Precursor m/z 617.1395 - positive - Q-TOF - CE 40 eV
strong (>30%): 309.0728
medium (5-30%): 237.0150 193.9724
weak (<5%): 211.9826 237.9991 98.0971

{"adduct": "[2M+H]+", "formula": "C14H16N2O2S2", "smiles": "CCC1CN(C(=O)c2csc(-c3cccs3)n2)CCO1"}
